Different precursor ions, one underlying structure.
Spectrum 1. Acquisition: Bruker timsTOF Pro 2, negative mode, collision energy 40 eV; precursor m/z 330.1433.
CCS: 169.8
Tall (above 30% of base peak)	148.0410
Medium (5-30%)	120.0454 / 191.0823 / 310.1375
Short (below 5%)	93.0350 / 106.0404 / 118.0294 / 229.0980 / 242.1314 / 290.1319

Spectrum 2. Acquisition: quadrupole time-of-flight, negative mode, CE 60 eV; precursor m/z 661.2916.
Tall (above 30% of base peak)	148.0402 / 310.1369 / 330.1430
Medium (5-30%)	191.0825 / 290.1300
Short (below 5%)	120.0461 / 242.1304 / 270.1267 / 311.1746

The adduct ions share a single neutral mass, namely 331.1506 from 330.1433 as [M-H]-, 331.1494 from 661.2916 as [2M-H]-.
1. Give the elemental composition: C15H20F3N3O2
2. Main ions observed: from the [2M-H]- precursor, 330.1430 C15H19F3N3O2-, 310.1369 C15H18F2N3O2-, 191.0825 C10H11N2O2-, 148.0402 C8H6NO2-
3. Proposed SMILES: O=C(NCc1cccc(O)c1)N1CCCN(CC(F)(F)F)CC1
